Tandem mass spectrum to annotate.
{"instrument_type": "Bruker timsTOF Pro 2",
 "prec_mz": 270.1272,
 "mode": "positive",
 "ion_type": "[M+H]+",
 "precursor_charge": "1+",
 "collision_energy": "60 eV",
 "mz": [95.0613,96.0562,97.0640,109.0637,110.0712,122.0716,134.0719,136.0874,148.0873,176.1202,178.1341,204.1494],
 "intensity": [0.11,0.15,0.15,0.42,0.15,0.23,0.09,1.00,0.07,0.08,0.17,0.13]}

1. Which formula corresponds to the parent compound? C12H19N3O2S
2. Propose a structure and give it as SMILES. O=S1(=O)CCc2nnc(CC3CCCC3)n2CC1
